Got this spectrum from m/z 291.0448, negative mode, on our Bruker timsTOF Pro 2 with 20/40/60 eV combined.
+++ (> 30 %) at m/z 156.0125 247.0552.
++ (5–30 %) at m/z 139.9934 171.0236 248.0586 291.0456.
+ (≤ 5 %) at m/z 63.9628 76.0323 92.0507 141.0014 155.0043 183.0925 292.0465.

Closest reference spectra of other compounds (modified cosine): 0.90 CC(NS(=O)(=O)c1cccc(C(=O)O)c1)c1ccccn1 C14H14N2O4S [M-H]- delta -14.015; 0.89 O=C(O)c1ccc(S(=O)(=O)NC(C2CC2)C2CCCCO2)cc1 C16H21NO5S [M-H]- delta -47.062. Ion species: [M-H]-. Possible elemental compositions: C13H9F5O2 (-0.7 ppm), C13H12N2O4S (+1.0 ppm), C14H8N6S (-3.6 ppm), C14H13FN2S2 (+5.7 ppm), C13H13ClN4S (-9.8 ppm); 64 CHNOPSFCl formulas within 10 ppm. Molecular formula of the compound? C13H12N2O4S. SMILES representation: O=C(O)c1ccc(S(=O)(=O)NCc2ccccn2)cc1.
